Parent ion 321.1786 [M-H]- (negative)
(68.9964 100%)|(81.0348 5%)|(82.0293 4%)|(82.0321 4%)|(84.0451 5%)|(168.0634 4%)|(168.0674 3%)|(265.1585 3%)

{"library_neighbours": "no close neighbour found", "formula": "C15H25F3N2O2", "smiles": "FC(F)(F)C(C)(C)CC(=O)NC1CCCC1N1CCC(O)C1", "instrument": "Bruker timsTOF Pro 2", "collision_energy": "60 eV", "ccs": "171.3"}
